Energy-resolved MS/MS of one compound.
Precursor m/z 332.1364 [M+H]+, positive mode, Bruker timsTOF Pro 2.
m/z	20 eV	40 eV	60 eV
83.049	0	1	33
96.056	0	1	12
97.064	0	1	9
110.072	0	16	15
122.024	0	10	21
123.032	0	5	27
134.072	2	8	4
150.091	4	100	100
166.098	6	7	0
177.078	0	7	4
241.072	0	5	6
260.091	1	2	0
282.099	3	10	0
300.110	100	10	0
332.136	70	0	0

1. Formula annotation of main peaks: 300.110 C14H14N5O3+, 282.099 C14H12N5O2+, 122.024 C6H4NO2+, 110.072 C5H8N3+, 96.056 C4H6N3+, 83.049 C5H7O+
2. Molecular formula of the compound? C15H17N5O4
3. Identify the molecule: 6-{[2-(methoxymethyl)-5H,6H,7H,8H-[1,2,4]triazolo[1,5-a]pyridin-8-yl]carbamoyl}pyridine-3-carboxylic acid
4. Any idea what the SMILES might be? COCc1nc2n(n1)CCCC2NC(=O)c1ccc(C(=O)O)cn1
